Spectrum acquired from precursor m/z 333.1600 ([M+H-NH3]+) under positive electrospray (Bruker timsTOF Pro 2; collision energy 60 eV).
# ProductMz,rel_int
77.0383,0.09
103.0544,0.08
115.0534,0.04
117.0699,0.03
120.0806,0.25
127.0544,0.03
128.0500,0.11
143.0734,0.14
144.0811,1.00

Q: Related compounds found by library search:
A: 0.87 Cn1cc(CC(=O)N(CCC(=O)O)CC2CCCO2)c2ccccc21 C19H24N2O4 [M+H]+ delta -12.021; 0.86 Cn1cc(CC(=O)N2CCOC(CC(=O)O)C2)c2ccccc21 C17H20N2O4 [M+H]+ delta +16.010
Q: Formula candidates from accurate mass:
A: C21H23N3O2 (+0.7 ppm), C9H26F2N7O3P (-2.9 ppm), C10H26ClF2N7O2 (-3.4 ppm), C15H28ClN3O4 (+7.0 ppm); 39 CHNOPSFCl formulas within 10 ppm
Q: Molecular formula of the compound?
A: C21H23N3O2
Q: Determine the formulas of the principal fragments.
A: 144.0811 C10H10N+, 143.0734 C10H9N+, 128.0500 C9H6N+, 127.0544 C10H7+, 120.0806 C8H10N+, 115.0534 C9H7+, 103.0544 C8H7+, 77.0383 C6H5+
Q: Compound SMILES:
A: c1ccccc1C(C)(NC(=O)CCc1cn(C)c2ccccc12)C(N)=O
